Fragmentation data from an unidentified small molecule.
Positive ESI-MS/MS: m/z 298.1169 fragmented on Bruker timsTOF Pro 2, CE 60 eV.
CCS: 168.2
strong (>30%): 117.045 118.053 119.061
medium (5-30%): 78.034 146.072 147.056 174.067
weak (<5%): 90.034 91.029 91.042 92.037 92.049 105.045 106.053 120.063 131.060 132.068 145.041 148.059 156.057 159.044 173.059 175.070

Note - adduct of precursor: [M+H]+
Write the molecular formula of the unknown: C14H14F3N3O
Please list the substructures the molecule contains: amide, pyridine, imidazole, trifluoromethyl
Suggested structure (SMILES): CC1(CC(F)(F)F)CN(C(=O)c2ccc3nccn3c2)C1
